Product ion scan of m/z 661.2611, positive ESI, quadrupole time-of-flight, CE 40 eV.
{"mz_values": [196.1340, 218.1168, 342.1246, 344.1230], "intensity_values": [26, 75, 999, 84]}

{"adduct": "[2M+Na]+", "formula": "C16H21N3O2S", "groups": "amide, piperidine, thiophene", "name": "1-[(2R,6S)-2,6-dimethylpiperidin-1-yl]-3-[3-(thiophen-3-yl)-1,2,4-oxadiazol-5-yl]propan-1-one", "smiles": "CC1CCCC(C)N1C(=O)CCc1nc(-c2ccsc2)no1"}
